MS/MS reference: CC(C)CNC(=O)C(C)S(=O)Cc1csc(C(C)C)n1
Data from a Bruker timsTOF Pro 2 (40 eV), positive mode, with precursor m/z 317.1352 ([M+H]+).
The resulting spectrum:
1) 141.0609   1.00 [C7H11NS+]
2) 140.0534   0.93 [C7H10NS+]
3) 126.0379   0.15 [C6H8NS+]
4) 70.9957   0.08 [C3H3S+]
5) 172.0256   0.05 [C7H10NS2+]
6) 190.0359   0.04 [C7H12NOS2+]
7) 102.9675   0.04
